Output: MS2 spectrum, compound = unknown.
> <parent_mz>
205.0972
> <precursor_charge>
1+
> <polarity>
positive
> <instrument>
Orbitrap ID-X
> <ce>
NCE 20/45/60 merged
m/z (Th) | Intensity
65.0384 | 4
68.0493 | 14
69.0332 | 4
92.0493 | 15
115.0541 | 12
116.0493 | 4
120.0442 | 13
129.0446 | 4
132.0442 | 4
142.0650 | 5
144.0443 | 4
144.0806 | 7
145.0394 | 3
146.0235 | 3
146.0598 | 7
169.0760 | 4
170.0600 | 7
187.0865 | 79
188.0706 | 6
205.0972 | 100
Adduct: [M+H]+
Neutral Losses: H3N (ammonia) to 188.0706; H2O (water) to 187.0865; H4O2 (two waters) to 169.0760
Formula: C11H12N2O2
Smiles: OCCCc1nc(O)c2ccccc2n1
Name: Pegamine
Main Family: Nitrariaceae
